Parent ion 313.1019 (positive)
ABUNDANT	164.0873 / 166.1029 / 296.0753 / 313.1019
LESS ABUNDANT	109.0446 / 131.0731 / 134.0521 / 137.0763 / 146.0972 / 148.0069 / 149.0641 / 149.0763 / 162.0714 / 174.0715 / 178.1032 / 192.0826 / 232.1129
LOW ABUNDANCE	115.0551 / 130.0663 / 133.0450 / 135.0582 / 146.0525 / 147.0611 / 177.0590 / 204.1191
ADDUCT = [M+H]+
NEUTRAL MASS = 312.0944
FORMULA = C14H17FN2O3S
PRECURSOR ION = C14H18FN2O3S+
FRAGMENTS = 296.0753 C14H15FNO3S+, 232.1129 C14H15FNO+, 166.1029 C10H13FN+, 164.0873 C10H11FN+, 162.0714 C10H9FN+, 149.0763 C10H10F+, 148.0069 C4H6NO3S+, 137.0763 C9H10F+
NEUTRAL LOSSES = H3N (ammonia) to 296.0753
DIAGNOSTIC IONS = 109.0446 = fluorobenzyl
SMILES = Cc1cc(F)cc2c1CN(C(=O)C1(S(N)(=O)=O)CC1)CC2
INSTRUMENT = Bruker timsTOF Pro 2
COLLISION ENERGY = stepped 20/40/60 eV
CCS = 168.8
